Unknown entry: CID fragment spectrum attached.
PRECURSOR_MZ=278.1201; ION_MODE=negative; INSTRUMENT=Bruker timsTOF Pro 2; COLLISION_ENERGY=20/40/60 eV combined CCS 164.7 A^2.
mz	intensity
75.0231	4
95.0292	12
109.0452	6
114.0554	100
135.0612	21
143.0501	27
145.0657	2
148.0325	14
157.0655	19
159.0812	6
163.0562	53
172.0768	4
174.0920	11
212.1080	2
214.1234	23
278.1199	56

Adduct [M-H]- -> M = 278.1201 + 1.0073 = 279.1274 Da
18 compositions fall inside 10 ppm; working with C15H18FNO3 (+1.1 ppm; RDBE 7).
Peak-by-peak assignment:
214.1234 C14H16NO-, loss of CHFO2
163.0562 C10H8FO-, loss of C5H9NO2
148.0325 C9H5FO-, loss of C6H12NO2
143.0501 C10H7O-, loss of C5H10FNO2
135.0612 C9H8F-, loss of C6H9NO3
114.0554 C5H8NO2-, loss of C10H9FO
95.0292 C6H4F-, loss of C9H13NO3
Which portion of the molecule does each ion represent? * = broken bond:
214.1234 *CN(C(=O)C(C)Cc1ccccc1*)C1CC1
163.0562 *C(=O)C(C)Cc1ccccc1F
148.0325 *C(=O)C(*)Cc1ccccc1F
143.0501 *C(=O)C(C)Cc1ccccc1*
Everything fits CC(Cc1ccccc1F)C(=O)N(CC(=O)O)C1CC1, a C15H18FNO3 molecule.
